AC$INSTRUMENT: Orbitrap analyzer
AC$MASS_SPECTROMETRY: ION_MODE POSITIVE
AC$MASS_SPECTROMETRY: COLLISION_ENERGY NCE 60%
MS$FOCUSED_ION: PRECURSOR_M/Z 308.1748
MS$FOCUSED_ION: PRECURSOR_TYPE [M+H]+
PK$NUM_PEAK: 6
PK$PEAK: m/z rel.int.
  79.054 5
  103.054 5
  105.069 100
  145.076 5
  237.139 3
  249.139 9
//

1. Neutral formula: C19H21N3O
2. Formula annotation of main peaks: 249.139 C17H17N2+; 145.076 C9H9N2+; 105.069 C8H9+; 103.054 C8H7+; 79.054 C6H7+
3. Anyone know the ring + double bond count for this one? 11
4. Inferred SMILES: CC(=O)NCCc1nc2ccccc2n1CCc1ccccc1
